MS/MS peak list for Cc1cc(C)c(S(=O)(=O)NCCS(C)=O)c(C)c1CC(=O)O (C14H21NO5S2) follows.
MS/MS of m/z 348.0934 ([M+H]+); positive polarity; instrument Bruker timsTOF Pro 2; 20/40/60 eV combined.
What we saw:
91.0548 : 0.28
105.0704 : 0.22
107.0861 : 0.14
108.0484 : 0.15
115.0548 : 0.09
116.0625 : 0.13
121.1019 : 0.16
131.0862 : 0.38
133.1018 : 0.35
135.0810 : 0.15
149.0967 : 0.24
151.0583 : 0.08
159.0811 : 0.24
169.9948 : 1.00
177.0917 : 0.45
204.1390 : 0.14
Collision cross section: 170.1
